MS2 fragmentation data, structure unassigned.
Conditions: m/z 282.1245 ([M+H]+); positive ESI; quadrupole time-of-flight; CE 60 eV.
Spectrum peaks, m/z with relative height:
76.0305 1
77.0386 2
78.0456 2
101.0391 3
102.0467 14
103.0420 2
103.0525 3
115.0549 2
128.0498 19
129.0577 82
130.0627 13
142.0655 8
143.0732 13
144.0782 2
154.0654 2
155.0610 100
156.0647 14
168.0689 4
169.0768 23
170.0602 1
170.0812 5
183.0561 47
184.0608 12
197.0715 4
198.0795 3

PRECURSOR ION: C16H16N3O2+
DIAGNOSTIC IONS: 77.0386 = phenyl
FORMULA: C16H15N3O2
GROUPS: amide; benzene ring; pyridine
SMILES: Cc1noc(C)c1N(C)C(=O)c1cccc2ncccc12
